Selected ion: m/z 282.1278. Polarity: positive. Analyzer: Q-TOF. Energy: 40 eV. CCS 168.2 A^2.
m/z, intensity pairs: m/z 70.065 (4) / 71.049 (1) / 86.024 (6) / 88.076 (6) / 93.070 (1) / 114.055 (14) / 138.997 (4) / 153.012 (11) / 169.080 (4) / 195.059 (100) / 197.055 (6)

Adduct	[M+H]+
Formula	C13H19N3O2S
Smiles	CC1CCc2nc(NC(=O)N3CCC(O)C3)sc2C1
